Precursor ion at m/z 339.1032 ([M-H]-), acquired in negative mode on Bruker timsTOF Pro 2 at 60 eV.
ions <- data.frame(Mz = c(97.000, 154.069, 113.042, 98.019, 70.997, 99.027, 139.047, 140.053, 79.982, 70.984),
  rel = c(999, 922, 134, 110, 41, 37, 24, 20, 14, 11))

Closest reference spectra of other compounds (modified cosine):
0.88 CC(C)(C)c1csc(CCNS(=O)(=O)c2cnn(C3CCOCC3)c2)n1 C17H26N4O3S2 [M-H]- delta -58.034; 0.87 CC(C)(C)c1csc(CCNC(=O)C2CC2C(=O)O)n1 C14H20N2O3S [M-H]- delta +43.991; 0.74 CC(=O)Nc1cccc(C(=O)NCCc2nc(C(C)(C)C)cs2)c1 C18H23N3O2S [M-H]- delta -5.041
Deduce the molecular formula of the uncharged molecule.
C13H22F2N2O2S2
What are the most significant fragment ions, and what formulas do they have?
154.069 C8H12NS-
Structural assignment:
CC(F)(F)CCS(=O)(=O)NCCc1nc(C(C)(C)C)cs1
